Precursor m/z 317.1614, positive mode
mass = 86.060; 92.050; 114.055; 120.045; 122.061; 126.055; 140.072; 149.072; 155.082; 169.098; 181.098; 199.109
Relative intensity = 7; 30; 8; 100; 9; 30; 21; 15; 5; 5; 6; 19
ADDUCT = [M+H]+
CANDIDATE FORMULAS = C16H20N4O3 (+1.8 ppm), C13H27ClF2N2S (-3.3 ppm), C16H28O2S2 (+3.3 ppm), C15H25ClN2O3 (-3.9 ppm), C13H24N4O3S (-8.8 ppm); 36 CHNOPSFCl formulas within 10 ppm
FORMULA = C16H20N4O3
PRECURSOR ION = C16H21N4O3+
GROUPS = amide, lactam, pyridine
SMILES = CNC(=O)C1CC(=O)N(C2CN(C(=O)c3cnccc3C)C2)C1
NAME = N-methyl-1-[1-(4-methylpyridine-3-carbonyl)azetidin-3-yl]-5-oxopyrrolidine-3-carboxamide
INSTRUMENT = Bruker timsTOF Pro 2
COLLISION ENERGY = 40 eV
CCS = 177.4
